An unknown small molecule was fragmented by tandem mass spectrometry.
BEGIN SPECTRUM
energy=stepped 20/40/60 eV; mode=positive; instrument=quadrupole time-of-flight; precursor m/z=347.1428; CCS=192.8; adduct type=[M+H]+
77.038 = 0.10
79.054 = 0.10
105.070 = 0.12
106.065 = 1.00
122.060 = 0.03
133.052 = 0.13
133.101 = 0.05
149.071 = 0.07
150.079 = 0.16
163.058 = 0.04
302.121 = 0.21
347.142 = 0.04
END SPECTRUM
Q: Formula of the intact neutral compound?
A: C18H22N2O3S
Q: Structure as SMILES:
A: N(c1ccc(CC(N)=O)cc1)S(=O)(=O)c1c(CC)cccc1CC
Q: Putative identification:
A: 2-[4-(2,6-diethylbenzenesulfonamido)phenyl]acetamide
